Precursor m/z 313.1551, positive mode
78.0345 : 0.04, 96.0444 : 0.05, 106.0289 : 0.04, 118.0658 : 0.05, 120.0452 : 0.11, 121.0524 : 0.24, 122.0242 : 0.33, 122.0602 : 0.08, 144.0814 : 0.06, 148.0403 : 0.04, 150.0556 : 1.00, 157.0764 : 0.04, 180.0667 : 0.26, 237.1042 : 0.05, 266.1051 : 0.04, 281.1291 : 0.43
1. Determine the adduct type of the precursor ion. [M+H]+
2. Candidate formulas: C18H20N2O3 (+1.4 ppm), C8H21FN8O2S (-4.5 ppm), C12H21N6O2P (+4.7 ppm), C9H25N6O2PS (-6.1 ppm); 37 CHNOPSFCl formulas within 10 ppm
3. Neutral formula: C18H20N2O3
4. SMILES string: n1(CCOC)cc(C(=O)N2c3ccccc3CC2C)ccc1=O
5. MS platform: Bruker timsTOF Pro 2
6. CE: 40 eV
7. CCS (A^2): 177.6
